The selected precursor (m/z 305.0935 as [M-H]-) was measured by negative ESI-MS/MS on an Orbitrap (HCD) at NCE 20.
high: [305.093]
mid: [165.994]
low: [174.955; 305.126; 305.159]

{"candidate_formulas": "C11H14N8OS (-1.1 ppm), C13H17F3N2OS (-1.9 ppm), C7H17ClF2N6O3 (-3.6 ppm), C9H20ClFN2O6 (+4.5 ppm); 26 CHNOPSFCl formulas within 5 ppm", "formula": "C13H17F3N2OS", "rdbe": "5", "smiles": "C1CCC1(CC)CNC(=O)Cc1nc(C(F)(F)F)cs1"}
